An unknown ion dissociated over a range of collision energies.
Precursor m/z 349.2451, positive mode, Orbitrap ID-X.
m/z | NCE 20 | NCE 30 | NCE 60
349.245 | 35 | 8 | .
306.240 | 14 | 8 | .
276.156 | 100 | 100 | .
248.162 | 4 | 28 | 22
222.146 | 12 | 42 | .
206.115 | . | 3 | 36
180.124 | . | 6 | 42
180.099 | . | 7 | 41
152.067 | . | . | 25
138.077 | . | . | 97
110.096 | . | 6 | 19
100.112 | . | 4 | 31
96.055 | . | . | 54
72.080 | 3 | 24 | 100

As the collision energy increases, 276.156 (C12H18N7O+) gives way to 72.080 (C4H10N+) as the dominant ion.
ADDUCT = [M+H]+
FRAGMENTS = 306.240 C15H28N7+; 276.156 C12H18N7O+; 248.162 C11H18N7+; 222.146 C9H16N7+; 206.115 C8H12N7+; 180.124 C8H14N5+; 180.099 C6H10N7+; 138.077 C5H8N5+
FORMULA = C16H28N8O
SMILES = CCNc1nc(NC(C)C)nc(N(C#N)C(C)C(=O)N(CC)CC)n1
NAME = 2-{cyano[4-(ethylamino)-6-(isopropylamino)-1,3,5-triazin-2-yl]amino}-N,N-diethylpropanamide
